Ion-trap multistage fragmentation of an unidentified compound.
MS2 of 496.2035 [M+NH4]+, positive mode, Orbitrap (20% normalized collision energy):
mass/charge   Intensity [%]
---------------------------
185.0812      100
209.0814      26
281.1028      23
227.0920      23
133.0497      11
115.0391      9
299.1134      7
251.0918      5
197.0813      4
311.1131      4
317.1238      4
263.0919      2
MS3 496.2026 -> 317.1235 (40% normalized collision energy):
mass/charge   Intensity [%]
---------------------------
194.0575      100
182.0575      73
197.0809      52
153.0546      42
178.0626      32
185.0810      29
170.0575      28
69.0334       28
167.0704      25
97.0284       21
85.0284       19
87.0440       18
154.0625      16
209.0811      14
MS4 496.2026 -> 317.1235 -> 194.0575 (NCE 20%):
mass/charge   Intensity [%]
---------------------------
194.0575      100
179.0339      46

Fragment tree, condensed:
C20H34NO13+ -(C6H13NO5)-> C14H21O8+ -(C4H11O4)-> C10H10O4+
Write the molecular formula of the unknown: C20H30O13. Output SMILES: COc1cc(OC2OC(COC3OCC(O)C(O)C3O)C(O)C(O)C2O)cc(OC)c1OC.
